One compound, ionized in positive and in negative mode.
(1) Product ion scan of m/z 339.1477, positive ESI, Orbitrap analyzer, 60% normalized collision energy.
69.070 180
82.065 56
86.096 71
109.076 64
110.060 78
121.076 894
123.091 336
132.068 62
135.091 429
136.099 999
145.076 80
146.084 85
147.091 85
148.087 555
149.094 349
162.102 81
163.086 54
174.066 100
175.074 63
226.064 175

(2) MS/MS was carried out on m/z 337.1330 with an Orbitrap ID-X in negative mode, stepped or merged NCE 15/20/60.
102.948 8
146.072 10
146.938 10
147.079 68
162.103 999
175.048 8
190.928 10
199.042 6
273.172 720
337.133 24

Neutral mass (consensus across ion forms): 338.1404 from 339.1477 as [M+H]+; 338.1403 from 337.1330 as [M-H]-
1. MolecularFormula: C15H22N4O3S
2. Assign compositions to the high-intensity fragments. from the [M-H]- precursor, 273.172 C15H21N4O-; 162.103 C9H12N3-; 147.079 C8H9N3-
3. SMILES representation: Cc1cc2c(cc1NC(=O)NC1CCCC1)N(C)S(=O)(=O)N2C
